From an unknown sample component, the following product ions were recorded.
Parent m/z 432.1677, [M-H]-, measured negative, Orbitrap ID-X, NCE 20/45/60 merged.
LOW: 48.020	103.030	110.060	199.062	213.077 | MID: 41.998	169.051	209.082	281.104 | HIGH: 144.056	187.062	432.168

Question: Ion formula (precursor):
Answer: C23H22N5O4-
Question: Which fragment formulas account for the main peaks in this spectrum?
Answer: 187.062 C9H7N4O-, 144.056 C8H6N3-, 41.998 CNO-
Question: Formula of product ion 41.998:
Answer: CNO-
Question: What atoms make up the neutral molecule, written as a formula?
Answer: C23H23N5O4
Question: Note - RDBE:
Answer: 15
Question: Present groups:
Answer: amide, benzene ring, pyridine, piperidine, pyrazole
Question: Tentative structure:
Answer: O=C(NCc1ccc2c(c1)OCO2)C1CCCN(C(=O)c2cc(-c3ccncc3)n[nH]2)C1
Question: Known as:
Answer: N-[(2H-1,3-BENZODIOXOL-5-YL)METHYL]-1-[5-(PYRIDIN-4-YL)-1H-PYRAZOLE-3-CARBONYL]PIPERIDINE-3-CARBOXAMIDE
